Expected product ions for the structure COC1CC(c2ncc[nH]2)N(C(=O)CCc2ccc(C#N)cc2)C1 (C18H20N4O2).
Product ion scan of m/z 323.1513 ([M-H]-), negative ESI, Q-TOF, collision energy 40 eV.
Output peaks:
105.0460 33 C6H5N2-
107.0615 100 C6H7N2-
117.0461 31 C7H5N2-
128.0493 16 C9H6N-
130.0662 29 C9H8N-
134.0719 46 C7H8N3-
166.0983 30 C8H12N3O-
183.0575 10 C11H7N2O-
